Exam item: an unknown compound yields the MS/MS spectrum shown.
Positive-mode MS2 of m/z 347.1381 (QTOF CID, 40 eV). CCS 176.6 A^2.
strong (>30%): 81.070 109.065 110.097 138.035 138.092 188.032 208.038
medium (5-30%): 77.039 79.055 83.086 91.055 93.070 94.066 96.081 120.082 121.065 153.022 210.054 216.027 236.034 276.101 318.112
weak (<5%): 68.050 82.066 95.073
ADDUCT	[M+H]+
NEUTRAL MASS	346.1304
PRECURSOR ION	C16H19F4N2O2+
FRAGMENTS	236.034 C9H6F4NO2+, 208.038 C8H6F4NO+, 188.032 C8H5F3NO+, 138.092 C8H12NO+, 138.035 C7H5FNO+, 110.097 C7H12N+, 109.065 C7H9O+, 81.070 C6H9+
FORMULA	C16H18F4N2O2
GROUPS	amide, secondary amine, benzene ring, piperidine, trifluoromethyl, aryl fluoride
SMILES	O=C(Nc1ccc(F)cc1OCC(F)(F)F)C1CC12CCNCC2
